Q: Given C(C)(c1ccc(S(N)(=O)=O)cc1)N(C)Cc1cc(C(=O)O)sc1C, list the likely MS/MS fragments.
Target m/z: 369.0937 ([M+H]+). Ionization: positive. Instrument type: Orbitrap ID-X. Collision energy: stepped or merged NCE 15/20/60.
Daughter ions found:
strong (>30%): 155.0160
medium (5-30%): 186.0585 127.0211 184.0427 120.0807 369.0940 137.0055 67.0540 111.0262 95.0489
weak (<5%): 121.0647 109.0105 215.0853 103.0540 44.9792
